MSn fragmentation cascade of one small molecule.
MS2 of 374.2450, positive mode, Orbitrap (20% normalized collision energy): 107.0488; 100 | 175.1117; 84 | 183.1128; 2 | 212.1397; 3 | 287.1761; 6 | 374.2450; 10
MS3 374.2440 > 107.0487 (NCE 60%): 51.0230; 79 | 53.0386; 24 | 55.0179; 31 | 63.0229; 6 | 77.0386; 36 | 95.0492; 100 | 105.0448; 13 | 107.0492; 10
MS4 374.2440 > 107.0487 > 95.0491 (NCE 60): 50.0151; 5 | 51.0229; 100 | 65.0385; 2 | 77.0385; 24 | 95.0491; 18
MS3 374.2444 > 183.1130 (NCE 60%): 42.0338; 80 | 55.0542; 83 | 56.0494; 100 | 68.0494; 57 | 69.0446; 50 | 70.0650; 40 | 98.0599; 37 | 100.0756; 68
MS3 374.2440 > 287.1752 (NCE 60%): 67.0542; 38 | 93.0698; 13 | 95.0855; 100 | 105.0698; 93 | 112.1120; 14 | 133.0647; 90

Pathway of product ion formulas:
C21H32N3O3+ -(C14H25N3O2)-> C7H7O+ -(C)-> C6H7O+
C21H32N3O3+ -(C12H17NO)-> C9H15N2O2+
C21H32N3O3+ -(C4H9NO)-> C17H23N2O2+
adduct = [M+H]+
formula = C21H31N3O3
smiles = O=C(NCc1ccc(OC2CCCC2)cc1)N1CCC(N2CCOCC2)C1
